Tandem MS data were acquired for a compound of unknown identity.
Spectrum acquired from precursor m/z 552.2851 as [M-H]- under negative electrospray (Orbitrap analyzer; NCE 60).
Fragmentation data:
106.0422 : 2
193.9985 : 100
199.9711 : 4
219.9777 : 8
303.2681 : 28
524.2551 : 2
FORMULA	C31H43ClF3NO2
SMILES	CCCCCCCCCCCCCCCc1cccc(OCC)c1C(=O)Nc1ccc(Cl)c(C(F)(F)F)c1
NAME	CTPB
